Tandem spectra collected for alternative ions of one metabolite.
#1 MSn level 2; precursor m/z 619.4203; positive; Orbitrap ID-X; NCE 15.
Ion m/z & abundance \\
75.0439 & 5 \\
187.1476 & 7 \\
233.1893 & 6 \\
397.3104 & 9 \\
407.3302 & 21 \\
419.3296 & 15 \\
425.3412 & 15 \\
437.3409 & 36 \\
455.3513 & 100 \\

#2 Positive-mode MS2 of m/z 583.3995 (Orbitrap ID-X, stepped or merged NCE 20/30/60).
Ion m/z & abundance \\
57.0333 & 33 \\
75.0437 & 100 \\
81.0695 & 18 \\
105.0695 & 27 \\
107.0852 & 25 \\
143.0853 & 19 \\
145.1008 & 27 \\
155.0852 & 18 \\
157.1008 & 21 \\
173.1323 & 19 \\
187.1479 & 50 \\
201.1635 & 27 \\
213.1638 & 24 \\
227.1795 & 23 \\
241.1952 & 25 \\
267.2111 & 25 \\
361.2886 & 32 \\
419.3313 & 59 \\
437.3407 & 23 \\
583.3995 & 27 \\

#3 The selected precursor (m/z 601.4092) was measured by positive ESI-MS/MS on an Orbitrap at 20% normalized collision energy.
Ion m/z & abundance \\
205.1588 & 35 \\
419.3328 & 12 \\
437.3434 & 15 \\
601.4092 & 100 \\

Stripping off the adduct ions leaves 618.4130 from 619.4203 as [M+H]+; 618.4134 from 583.3995 as [M+H-2H2O]+; 618.4125 from 601.4092 as [M+H-H2O]+.
1. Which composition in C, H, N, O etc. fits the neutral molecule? C36H58O8
2. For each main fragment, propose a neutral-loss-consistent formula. from the [M+H-H2O]+ precursor, 437.3434 C30H45O2+; 419.3328 C30H43O+; 205.1588 C14H21O+
3. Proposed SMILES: CC1OC(OC2CCC3(C)C(CCC4(C)C3C=CC35OCC6(CCC(C)(C)CC63)C(O)CC45C)C2(C)CO)C(O)C(O)C1O
4. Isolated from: Bupleurum chinense, Bupleurum marginatum
